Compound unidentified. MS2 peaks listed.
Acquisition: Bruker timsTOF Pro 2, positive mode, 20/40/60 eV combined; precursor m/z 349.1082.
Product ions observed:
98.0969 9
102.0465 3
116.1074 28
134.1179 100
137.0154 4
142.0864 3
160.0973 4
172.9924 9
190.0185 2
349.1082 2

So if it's [M+H]+, the molecule itself is 349.1082 - 1.0073 = 348.1009 Da.
Formula: C15H22Cl2N2O3, +0.5 ppm, RDBE 5 (one of 104 candidates at 10 ppm).
Taking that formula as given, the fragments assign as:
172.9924 C8H7Cl2+, loss of C7H16N2O3
160.0973 C7H14NO3+, loss of C8H9Cl2N
137.0154 C8H6Cl+, loss of C7H17ClN2O3
134.1179 C6H16NO2+, loss of C9H7Cl2NO
116.1074 C6H14NO+, loss of C9H9Cl2NO2
102.0465 C8H6+, loss of C7H17Cl2N2O3
98.0969 C6H12N+, loss of C9H11Cl2NO3
The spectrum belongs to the C15H22Cl2N2O3 compound CC(O)CN(C(=O)NC(C)c1cc(Cl)ccc1Cl)C(C)CO.
Isomeric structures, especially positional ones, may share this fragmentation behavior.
